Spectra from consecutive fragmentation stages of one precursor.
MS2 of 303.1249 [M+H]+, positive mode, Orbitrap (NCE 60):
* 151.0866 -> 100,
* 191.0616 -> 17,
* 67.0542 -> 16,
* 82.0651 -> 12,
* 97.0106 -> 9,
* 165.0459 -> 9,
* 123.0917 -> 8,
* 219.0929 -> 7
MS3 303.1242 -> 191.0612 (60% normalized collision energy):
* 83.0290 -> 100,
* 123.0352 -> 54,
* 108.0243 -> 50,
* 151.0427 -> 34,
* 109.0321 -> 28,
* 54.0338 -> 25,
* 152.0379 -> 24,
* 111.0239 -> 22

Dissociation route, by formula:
C15H16FN4O2+ -(C5H8N2O)-> C10H8FN2O+
Question: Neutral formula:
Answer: C15H15FN4O2
Question: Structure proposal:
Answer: Cc1nnc(C2CCCN(c3nc4ccc(F)cc4o3)C2)o1
